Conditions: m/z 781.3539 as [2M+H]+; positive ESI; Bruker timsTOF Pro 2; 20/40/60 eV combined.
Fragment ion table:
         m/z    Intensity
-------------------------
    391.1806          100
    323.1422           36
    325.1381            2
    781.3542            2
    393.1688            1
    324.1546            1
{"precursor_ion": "C38H53N8O6S2+", "formula": "C19H26N4O3S", "name": "3-(azepane-1-sulfonyl)-N-[3-(1H-imidazol-1-yl)propyl]benzamide", "smiles": "O=C(NCCCn1ccnc1)c1cccc(S(=O)(=O)N2CCCCCC2)c1"}
